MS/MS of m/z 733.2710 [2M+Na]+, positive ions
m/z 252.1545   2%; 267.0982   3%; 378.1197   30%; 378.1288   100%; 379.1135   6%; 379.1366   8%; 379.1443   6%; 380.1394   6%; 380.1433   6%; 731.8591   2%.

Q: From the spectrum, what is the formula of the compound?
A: C16H17N7O3
Q: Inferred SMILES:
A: Cc1ccc2oc(C(=O)N3CCN(C(=O)Cn4cnnn4)CC3)cc2n1
Q: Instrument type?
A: Bruker timsTOF Pro 2
Q: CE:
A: 20/40/60 eV combined
Q: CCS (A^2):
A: 254.7
